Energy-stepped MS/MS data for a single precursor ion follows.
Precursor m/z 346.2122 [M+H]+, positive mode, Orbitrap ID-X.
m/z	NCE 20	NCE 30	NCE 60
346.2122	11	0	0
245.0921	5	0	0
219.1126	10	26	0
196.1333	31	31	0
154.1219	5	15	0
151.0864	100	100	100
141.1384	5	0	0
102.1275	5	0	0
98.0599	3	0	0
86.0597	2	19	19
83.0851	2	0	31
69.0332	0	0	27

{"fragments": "219.1126 C12H15N2O2+, 196.1333 C11H18NO2+, 154.1219 C9H16NO+, 151.0864 C8H11N2O+, 86.0597 C4H8NO+, 83.0851 C6H11+, 69.0332 C4H5O+", "formula": "C19H27N3O3", "smiles": "Cc1cnc2c(c1)N(C(=O)CC(C)NC(=O)C1CCCCC1)CCO2"}
